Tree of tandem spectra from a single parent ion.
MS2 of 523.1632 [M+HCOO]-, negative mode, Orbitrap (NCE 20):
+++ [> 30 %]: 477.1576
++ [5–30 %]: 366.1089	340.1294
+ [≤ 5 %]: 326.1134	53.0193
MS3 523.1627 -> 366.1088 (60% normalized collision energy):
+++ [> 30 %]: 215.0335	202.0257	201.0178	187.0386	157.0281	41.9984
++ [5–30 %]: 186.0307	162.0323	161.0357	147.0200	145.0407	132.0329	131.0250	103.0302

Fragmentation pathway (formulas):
C26H24FN4O7- -(C7H8FNO2)-> C19H16N3O5-
Question: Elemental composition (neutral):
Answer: C25H23FN4O5
Question: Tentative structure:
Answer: COc1ccc(CCn2c(=O)c3ncccc3n(CC(=O)Nc3ccc(F)cc3)c2=O)cc1OC
